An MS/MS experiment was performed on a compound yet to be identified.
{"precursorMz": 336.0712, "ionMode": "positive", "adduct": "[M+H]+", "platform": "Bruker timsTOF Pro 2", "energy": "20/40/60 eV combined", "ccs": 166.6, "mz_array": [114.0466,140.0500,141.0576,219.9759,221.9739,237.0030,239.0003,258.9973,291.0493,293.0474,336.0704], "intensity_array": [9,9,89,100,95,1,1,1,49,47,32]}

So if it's [M+H]+, the molecule itself is 336.0712 - 1.0073 = 335.0639 Da.
The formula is C15H18BrN3O (+1.8 ppm, RDBE 8).
Main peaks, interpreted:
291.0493 C14H16BrN2+, loss of formamide (or NH3 + CO) (CH3NO)
219.9759 C10H7BrN+, loss of C5H12N2O
141.0576 C10H7N+, loss of C5H12BrN2O
140.0500 C10H6N+, loss of C5H13BrN2O
Give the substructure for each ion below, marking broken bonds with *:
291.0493 *C(C)(CC)NCc1cc(Br)cc2cccnc12
219.9759 *Cc1cc(Br)cc2cccnc12
141.0576 *Cc1cc(*)cc2cccnc12
140.0500 *Cc1cc(*)cc2cccnc12
Note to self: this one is c1ccnc2c(CNC(C)(CC)C(N)=O)cc(Br)cc12, C15H18BrN3O.
